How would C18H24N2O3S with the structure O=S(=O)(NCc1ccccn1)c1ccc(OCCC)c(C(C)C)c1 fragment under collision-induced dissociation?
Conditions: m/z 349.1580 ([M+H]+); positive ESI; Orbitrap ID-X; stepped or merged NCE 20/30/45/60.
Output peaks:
349.1575:100[C18H25N2O3S+] 135.0805:53[C9H11O+] 171.0223:29[C6H7N2O2S+] 241.0894:25[C12H17O3S+] 107.0491:24 151.0754:20 205.1338:20 110.0600:16 107.0855:15[C8H11+] 195.1382:11 79.0541:10 91.0542:9[C7H7+]
